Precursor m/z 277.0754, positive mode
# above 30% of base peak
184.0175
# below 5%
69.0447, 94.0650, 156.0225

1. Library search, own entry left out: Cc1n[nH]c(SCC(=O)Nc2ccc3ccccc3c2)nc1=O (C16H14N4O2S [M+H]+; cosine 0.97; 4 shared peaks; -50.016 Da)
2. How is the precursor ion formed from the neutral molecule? [M+H]+
3. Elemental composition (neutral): C12H12N4O2S
4. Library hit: 2-[(5-hydroxy-6-methyl-1,2,4-triazin-3-yl)sulfanyl]-N-phenylacetamide
5. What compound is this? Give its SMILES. Cc1n[nH]c(SCC(=O)Nc2ccccc2)nc1=O
6. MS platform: Orbitrap ID-X
7. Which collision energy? NCE 20%
